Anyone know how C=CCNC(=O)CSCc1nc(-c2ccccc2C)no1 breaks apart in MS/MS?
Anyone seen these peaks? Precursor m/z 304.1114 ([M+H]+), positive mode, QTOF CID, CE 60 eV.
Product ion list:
|| m/e || Abund || ion ||
|| 70.065 || 1000 || C4H8N+ ||
|| 116.050 || 677 ||  ||
|| 91.054 || 531 || C7H7+ ||
|| 118.064 || 190 ||  ||
|| 133.076 || 154 || C8H9N2+ ||
|| 87.026 || 140 ||  ||
|| 106.065 || 134 ||  ||
|| 99.026 || 132 ||  ||
Ion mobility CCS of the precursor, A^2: 170.2
